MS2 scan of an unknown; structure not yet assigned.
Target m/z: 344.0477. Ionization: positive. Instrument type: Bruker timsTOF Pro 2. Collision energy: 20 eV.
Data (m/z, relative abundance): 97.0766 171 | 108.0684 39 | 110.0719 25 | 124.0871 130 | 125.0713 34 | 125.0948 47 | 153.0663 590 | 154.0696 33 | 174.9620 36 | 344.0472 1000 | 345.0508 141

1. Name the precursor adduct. [M+H]+
2. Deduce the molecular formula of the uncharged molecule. C13H14ClN3O4S
3. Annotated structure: Cc1c(C(NS(=O)(=O)c2ccccc2Cl)C(=O)O)cnn1C
4. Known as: 2-(2-chlorobenzenesulfonamido)-2-(1,5-dimethyl-1H-pyrazol-4-yl)acetic acid
